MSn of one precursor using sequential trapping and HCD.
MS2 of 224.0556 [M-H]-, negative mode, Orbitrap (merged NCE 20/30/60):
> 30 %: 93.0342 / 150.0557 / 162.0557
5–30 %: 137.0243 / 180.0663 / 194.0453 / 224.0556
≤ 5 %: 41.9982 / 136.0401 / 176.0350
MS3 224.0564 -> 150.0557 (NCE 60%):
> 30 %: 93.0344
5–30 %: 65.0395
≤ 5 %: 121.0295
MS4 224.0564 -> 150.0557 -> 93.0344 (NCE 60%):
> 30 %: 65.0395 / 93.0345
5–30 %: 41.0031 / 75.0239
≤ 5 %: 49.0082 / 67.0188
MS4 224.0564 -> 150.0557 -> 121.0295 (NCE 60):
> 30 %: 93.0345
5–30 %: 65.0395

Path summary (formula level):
C10H10NO5- -(C2H2O3)-> C8H8NO2- -(C2H3NO)-> C6H5O-
C10H10NO5- -(C2H2O3)-> C8H8NO2- -(CH3N)-> C7H5O2-
FORMULA	C10H11NO5
CLASS	Benzoic acids and derivatives
NP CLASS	Amino acids and Peptides / Small peptides
SMILES	O=C(NC(CO)C(=O)O)c1ccccc1O
NAME	Madurastatin B2
